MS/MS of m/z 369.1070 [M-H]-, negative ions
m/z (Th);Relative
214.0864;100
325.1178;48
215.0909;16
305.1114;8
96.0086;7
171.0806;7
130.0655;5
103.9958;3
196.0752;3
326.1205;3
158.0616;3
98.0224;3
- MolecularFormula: C17H17F3N2O4
- Assign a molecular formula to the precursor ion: C17H16F3N2O4-
- Moieties: carboxylic acid, amide, lactam, benzene ring, trifluoromethyl
- Structural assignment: O=C(O)C1CN(C(=O)C2CC(=O)N(CC(F)(F)F)C2)Cc2ccccc21
- Instrument: Bruker timsTOF Pro 2
- CE: stepped 20/40/60 eV
- Collision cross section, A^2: 250.2
